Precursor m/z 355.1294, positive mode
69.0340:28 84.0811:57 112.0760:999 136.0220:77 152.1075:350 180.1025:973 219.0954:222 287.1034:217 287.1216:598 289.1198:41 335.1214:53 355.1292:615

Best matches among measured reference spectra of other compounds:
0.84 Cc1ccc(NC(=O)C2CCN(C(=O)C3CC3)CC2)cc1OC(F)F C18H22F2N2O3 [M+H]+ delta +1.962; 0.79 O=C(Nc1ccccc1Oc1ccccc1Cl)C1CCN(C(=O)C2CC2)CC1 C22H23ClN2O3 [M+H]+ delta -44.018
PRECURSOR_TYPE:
[M+H]+
Monoisotopic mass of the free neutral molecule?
354.1214
Suggest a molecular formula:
C17H20F2N2O2S
Which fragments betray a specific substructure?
84.0811 = tetrahydropyridinium (piperidine type)
Equivalents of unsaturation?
8
Any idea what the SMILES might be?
c1ccc(NC(=O)C2CCN(C(=O)C3CC3)CC2)c(SC(F)F)c1
MS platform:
Bruker timsTOF Pro 2
Energy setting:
20 eV
CCS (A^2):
179.6
